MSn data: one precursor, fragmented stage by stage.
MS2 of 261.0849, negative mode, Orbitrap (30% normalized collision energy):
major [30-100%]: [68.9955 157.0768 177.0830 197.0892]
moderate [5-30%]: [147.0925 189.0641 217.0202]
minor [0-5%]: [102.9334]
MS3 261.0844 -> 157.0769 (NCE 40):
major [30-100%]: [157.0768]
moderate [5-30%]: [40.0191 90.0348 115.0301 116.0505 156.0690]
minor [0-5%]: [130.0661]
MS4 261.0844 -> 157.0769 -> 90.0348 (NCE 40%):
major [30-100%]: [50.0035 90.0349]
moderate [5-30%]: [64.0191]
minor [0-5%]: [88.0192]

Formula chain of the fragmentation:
C11H12F3N2O2- -(CH3F3O2)-> C10H9N2- -(C4H5N)-> C6H4N-
Adduct	[M-H]-
Formula	C11H13F3N2O2
Smiles	CCC(C(=O)O)n1nc(C(F)(F)F)c2c1CCC2
